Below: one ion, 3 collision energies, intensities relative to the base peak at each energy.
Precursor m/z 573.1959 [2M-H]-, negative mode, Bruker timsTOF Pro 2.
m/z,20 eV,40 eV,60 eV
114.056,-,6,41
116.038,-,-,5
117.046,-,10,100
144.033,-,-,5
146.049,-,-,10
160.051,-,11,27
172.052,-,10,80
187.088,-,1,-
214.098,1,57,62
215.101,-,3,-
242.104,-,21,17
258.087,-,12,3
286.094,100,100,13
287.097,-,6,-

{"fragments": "286.094 C13H12N5O3-; 114.056 C5H8NO2-", "formula": "C13H13N5O3", "smiles": "O=C(O)C1CCN(C(=O)c2ccc(-n3cnnn3)cc2)C1"}
